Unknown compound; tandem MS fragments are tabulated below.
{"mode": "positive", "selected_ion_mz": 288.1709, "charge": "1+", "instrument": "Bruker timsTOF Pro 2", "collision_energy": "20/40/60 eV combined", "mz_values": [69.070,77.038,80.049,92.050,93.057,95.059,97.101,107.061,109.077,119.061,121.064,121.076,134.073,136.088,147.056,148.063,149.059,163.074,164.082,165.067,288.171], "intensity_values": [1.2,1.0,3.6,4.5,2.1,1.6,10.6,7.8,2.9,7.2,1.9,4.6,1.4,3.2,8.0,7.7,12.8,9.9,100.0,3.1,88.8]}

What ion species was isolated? [M+H]+
Which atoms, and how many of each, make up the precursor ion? C16H22N3O2+
Exercise: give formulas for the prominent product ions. 164.082 C8H10N3O+, 148.063 C8H8N2O+, 147.056 C8H7N2O+, 107.061 C6H7N2+, 97.101 C7H13+
Composition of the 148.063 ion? C8H8N2O+
Assign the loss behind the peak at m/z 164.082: C8H12O
Which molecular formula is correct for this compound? C16H21N3O2
In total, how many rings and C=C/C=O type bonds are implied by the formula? 8
Structure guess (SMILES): Cn1c(=O)[nH]c2ccc(NC(=O)C3CCCCCC3)cc21
What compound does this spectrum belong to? N-(3-methyl-2-oxo-2,3-dihydro-1H-1,3-benzodiazol-5-yl)cycloheptanecarboxamide
